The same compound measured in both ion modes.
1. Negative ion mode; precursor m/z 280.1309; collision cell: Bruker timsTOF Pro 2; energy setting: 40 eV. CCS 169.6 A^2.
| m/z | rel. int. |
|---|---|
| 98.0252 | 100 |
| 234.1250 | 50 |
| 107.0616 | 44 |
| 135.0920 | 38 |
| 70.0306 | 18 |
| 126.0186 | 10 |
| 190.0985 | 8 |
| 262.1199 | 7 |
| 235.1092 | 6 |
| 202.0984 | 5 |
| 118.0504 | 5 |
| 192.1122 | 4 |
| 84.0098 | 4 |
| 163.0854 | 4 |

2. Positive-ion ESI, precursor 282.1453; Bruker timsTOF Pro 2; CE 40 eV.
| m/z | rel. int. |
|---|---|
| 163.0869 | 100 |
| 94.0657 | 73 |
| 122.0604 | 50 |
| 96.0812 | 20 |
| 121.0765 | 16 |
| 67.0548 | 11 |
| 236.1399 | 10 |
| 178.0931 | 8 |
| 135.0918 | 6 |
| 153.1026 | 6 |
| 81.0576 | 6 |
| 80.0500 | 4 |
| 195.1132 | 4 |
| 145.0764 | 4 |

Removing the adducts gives 281.1382 from 280.1309 as [M-H]-; 281.1380 from 282.1453 as [M+H]+.
1. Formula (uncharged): C13H19N3O4
2. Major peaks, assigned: from the [M+H]+ precursor, 236.1399 C12H18N3O2+; 163.0869 C9H11N2O+; 145.0764 C9H9N2+; 135.0918 C8H11N2+; 121.0765 C7H9N2+
3. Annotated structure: Cc1ncc(C(=O)NCC(C)(O)C(=O)O)c(C(C)C)n1
4. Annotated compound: 2-hydroxy-2-methyl-3-{[2-methyl-4-(propan-2-yl)pyrimidin-5-yl]formamido}propanoic acid
